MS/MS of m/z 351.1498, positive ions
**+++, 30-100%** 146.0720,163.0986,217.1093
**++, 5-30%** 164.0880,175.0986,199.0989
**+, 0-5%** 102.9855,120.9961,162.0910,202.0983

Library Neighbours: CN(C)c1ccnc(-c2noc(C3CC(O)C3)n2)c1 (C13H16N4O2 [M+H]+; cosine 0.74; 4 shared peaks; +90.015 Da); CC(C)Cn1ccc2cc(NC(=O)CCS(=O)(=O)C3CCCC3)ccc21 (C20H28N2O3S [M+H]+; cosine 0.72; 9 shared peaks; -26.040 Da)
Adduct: [M+H]+
Neutral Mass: 350.1413
Formula: C16H22N4O3S
Smiles: C1CCC(S(=O)(=O)CCC(=O)Nc2ncnc3[nH]c(C)c(C)c23)C1
Instrument: Bruker timsTOF Pro 2
Collision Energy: 40 eV
